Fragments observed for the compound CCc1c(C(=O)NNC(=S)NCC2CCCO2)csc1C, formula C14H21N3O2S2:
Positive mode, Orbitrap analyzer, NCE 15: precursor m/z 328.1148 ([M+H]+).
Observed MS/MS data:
153.037,100 <C8H9OS+>
185.074,48 <C8H13N2OS+>
328.115,16 <C14H22N3O2S2+>
102.091,8 <C5H12NO+>
227.031,2 <C9H11N2OS2+>
127.057,2 <C7H11S+>
